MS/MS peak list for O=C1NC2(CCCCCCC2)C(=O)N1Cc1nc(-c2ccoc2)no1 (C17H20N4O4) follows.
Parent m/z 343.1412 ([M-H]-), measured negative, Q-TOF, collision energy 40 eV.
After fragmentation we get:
strong (>30%): 98.012 [C3H2N2O2-] 179.119 [C10H15N2O-]
medium (5-30%): 207.114 [C11H15N2O2-]
weak (<5%): 92.015 [C5H2NO-] 99.019 [C3H3N2O2-]
